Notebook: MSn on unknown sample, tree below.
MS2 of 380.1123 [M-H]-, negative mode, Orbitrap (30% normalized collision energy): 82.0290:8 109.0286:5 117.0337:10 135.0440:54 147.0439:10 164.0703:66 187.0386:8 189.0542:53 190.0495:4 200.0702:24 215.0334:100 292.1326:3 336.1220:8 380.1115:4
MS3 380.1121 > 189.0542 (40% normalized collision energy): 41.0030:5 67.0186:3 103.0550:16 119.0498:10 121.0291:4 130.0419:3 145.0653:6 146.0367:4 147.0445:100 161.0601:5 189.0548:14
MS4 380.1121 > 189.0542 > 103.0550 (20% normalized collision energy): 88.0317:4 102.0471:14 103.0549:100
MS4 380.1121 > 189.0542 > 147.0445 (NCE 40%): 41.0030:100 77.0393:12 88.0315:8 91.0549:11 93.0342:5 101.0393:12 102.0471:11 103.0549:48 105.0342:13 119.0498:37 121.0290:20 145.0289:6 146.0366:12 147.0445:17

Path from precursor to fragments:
C21H18NO6- -(C10H9NO3)-> C11H9O3- -(C3H2O3)-> C8H7-
C21H18NO6- -(C10H9NO3)-> C11H9O3- -(C2H2O)-> C9H7O2-
FORMULA: C21H19NO6
SMILES: Cc1c(CC(=O)NC(Cc2ccccc2)C(=O)O)c(=O)oc2cc(O)ccc12
NAME: EiM07-28439
